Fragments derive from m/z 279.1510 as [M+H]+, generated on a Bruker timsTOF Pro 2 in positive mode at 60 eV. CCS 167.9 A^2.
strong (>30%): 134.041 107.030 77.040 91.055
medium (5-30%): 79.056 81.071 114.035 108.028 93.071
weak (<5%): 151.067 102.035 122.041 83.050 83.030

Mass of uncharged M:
278.1431
Formula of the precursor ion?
C15H20FN2O2+
Lost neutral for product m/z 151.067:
C7H12O2
Anyone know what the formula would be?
C15H19FN2O2
Ring/double-bond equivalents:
7
Can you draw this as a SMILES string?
N#Cc1cc(CNC2(CCO)CCOCC2)ccc1F
